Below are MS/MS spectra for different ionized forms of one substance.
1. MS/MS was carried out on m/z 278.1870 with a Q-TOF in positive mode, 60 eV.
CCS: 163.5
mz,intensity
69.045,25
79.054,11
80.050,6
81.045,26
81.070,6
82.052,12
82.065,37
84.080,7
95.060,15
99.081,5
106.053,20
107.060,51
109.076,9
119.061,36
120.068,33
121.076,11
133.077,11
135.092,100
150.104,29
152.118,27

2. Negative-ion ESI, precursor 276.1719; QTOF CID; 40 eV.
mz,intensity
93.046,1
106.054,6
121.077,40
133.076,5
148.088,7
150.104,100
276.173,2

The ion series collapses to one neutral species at 277.1797 from 278.1870 as [M+H]+, 277.1792 from 276.1719 as [M-H]-.
1. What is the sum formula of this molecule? C15H23N3O2
2. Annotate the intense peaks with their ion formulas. from the [M-H]- precursor, 150.104 C8H12N3-, 148.088 C8H10N3-, 133.076 C8H9N2-, 121.077 C7H9N2-, 106.054 C6H6N2-
3. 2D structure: CC1OCCCC1C(=O)N1CCC(c2ncc[nH]2)CC1
4. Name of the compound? 4-(1H-imidazol-2-yl)-1-(2-methyloxane-3-carbonyl)piperidine
